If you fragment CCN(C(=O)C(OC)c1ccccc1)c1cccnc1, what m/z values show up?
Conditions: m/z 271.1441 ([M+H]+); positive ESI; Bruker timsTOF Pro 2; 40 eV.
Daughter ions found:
mz,intensity
121.065,999
91.055,242
77.039,158
123.092,65
93.071,53
107.061,51
105.035,48
